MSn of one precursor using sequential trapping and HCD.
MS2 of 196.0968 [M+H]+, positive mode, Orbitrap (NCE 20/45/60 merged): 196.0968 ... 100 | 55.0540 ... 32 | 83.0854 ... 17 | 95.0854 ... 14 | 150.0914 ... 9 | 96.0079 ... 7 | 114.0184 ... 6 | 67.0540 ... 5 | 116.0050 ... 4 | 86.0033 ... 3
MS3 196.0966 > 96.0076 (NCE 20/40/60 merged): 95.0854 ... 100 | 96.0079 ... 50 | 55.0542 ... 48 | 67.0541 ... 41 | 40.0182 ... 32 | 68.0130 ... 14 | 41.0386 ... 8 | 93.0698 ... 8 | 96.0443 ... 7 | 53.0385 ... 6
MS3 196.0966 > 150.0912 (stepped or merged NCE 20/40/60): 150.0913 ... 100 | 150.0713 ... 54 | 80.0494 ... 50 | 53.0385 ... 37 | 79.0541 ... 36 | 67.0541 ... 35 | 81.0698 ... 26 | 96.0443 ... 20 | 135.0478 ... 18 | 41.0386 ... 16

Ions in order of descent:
C10H14NO3+ -(C6H12O)-> C4H2NO2+
C10H14NO3+ -(CH2O2)-> C9H12NO+
Question: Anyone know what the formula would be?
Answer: C10H13NO3
Question: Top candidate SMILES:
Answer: O=C(O)c1coc(C2CCCCC2)n1
Question: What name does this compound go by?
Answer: 2-Cyclohexyl-oxazole-4-carboxylic acid
